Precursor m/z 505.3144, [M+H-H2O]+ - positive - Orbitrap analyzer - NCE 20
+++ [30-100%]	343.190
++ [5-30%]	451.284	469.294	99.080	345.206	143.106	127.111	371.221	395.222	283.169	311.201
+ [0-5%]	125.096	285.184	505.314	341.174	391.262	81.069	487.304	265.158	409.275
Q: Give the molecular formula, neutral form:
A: C29H46O8
Q: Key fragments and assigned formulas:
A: 469.294 C29H41O5+, 451.284 C29H39O4+, 345.206 C21H29O4+, 343.190 C21H27O4+, 99.080 C6H11O+
Q: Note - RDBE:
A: 7
Q: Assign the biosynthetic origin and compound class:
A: Terpenoids > Steroids > Ecdysteroids
Q: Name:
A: 2-O-Acetyl-20-hydroxyecdysone
Q: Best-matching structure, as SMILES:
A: CC(=O)OC1CC2(C)C(CC1O)C(=O)C=C1C2CCC2(C)C(C(C)(O)C(O)CCC(C)(C)O)CCC12O
Q: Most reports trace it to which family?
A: Asteraceae
